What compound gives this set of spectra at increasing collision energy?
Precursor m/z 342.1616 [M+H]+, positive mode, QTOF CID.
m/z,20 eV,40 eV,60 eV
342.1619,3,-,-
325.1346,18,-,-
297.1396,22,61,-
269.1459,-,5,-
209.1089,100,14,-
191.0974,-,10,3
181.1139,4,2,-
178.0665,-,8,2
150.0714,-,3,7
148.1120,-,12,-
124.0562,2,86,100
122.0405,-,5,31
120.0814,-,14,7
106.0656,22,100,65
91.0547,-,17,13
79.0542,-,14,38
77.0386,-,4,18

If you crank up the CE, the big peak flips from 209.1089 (C11H14FN2O+) to 124.0562 (C7H7FN+).
Suggest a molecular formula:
C19H20FN3O2
Structure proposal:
Fc1ccccc1N1CCC(N(C)C(=O)C(N)c2ccccc2)C1=O
